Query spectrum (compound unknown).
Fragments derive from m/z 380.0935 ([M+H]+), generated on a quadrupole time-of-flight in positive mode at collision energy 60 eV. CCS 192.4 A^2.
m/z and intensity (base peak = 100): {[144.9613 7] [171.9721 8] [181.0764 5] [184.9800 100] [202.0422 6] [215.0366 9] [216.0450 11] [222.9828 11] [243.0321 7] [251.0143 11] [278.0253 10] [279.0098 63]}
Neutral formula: C18H19Cl2N3O2
Compound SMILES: O=C(NC1CCCOC1)c1nn(-c2ccc(Cl)cc2Cl)c2c1CCC2
